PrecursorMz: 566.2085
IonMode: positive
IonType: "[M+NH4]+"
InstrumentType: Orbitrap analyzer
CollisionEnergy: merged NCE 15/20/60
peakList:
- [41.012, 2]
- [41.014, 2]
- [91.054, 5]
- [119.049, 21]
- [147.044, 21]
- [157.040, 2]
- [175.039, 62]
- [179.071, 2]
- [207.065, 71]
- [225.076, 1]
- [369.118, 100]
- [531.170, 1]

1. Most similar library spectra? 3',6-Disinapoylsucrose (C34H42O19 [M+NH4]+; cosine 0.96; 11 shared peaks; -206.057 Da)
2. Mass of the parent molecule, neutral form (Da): 548.1741
3. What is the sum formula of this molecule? C23H32O15
4. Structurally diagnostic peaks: 147.044 = coumaroyl acylium, 91.054 = benzyl/tropylium
5. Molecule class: Cinnamic acids and derivatives / Hydroxycinnamic acids and derivatives
6. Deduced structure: COc1cc(C=CC(=O)OC2C(O)C(CO)OC2(CO)OC2OC(CO)C(O)C(O)C2O)cc(OC)c1O
7. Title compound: Sibiricose A6
8. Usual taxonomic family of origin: Polygalaceae
